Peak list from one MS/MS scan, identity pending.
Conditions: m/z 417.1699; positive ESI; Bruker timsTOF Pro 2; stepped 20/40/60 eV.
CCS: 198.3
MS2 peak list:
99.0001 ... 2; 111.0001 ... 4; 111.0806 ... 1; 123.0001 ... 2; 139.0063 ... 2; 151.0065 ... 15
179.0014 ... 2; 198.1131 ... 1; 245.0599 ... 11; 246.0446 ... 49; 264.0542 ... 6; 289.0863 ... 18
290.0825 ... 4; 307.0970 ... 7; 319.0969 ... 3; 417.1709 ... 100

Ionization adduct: [M+H]+. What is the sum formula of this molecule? C21H25ClN4O3. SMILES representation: O=C(c1nc(C2CC2)n(-c2ccccc2Cl)n1)N1CCOCC2(CCOCC2)C1. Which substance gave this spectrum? 11-[1-(2-chlorophenyl)-5-cyclopropyl-1H-1,2,4-triazole-3-carbonyl]-3,8-dioxa-11-azaspiro[5.6]dodecane.
